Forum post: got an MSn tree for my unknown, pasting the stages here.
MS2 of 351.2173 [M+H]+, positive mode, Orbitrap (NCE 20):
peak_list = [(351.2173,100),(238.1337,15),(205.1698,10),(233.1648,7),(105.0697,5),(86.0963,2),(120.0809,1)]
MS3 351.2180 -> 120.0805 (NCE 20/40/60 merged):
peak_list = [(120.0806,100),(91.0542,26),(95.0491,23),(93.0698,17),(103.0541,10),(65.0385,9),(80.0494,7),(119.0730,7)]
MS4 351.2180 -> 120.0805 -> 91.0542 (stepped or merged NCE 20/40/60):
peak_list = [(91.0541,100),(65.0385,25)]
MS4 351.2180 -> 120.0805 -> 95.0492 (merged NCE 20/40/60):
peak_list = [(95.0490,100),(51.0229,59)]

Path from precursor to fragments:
C21H27N4O+ -(C13H17N3O)-> C8H10N+ -(CH3N)-> C7H7+
Predicted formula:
C21H26N4O
Structure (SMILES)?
CC(C)(C)C(N)C(=O)NCc1cccc(Cn2cnc3ccccc32)c1
